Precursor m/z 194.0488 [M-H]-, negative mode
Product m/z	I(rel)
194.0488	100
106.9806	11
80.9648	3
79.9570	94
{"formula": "C6H13NO4S", "fragments": "106.9806 C2H3O3S-, 79.9570 O3S-", "neutral_losses": "C4H9NO (morpholine) to 106.9806", "smiles": "O=S(=O)(O)CCN1CCOCC1", "name": "MES", "instrument": "Orbitrap ID-X, MSn scans merged into one pseudo-MS2", "collision_energy": "merged NCE 20/40/45/60"}
